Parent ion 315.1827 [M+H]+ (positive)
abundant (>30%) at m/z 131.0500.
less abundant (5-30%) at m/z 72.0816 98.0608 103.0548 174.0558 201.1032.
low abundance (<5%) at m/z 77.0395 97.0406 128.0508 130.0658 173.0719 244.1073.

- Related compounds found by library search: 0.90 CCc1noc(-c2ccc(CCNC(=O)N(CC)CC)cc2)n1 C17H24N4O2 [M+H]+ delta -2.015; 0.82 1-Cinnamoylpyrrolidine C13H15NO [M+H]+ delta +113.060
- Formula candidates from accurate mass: C16H27ClN2O2 (-2.2 ppm), C17H22N4O2 (+3.7 ppm), C10H19FN10O (+8.6 ppm); 26 CHNOPSFCl formulas within 10 ppm
- Which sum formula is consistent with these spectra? C17H22N4O2
- Main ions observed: 201.1032 C12H13N2O+; 131.0500 C9H7O+; 103.0548 C8H7+; 98.0608 C5H8NO+; 72.0816 C4H10N+
- Which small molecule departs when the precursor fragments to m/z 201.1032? C5H10N2O
- Marker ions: 77.0395 = phenyl
- Can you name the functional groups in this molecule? urea, benzene ring, pyrrolidine
- Propose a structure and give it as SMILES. CCc1noc(-c2ccc(CCNC(=O)N3CCCC3)cc2)n1
- Instrument: Bruker timsTOF Pro 2
- Energy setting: 40 eV
- CCS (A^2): 180.5
